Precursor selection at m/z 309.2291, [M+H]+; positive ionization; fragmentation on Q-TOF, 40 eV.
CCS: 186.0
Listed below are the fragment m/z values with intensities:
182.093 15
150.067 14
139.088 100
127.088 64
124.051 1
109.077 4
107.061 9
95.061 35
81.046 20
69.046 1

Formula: C16H28N4O2
Smiles: COCCn1cc(CNC(=O)NC2CCC(C)CC2C)cn1
Name: 1-(2,4-dimethylcyclohexyl)-3-{[1-(2-methoxyethyl)-1H-pyrazol-4-yl]methyl}urea
